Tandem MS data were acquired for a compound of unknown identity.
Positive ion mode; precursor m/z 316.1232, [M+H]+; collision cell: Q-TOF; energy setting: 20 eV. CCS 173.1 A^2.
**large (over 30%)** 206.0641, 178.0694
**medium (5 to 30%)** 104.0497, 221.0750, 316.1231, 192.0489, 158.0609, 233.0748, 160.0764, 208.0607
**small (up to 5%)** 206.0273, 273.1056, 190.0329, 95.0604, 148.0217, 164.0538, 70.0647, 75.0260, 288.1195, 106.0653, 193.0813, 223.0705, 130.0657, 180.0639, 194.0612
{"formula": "C15H17N5OS", "smiles": "O=C1C(SCc2nnnn2C2CC2)CCN1c1ccccc1"}
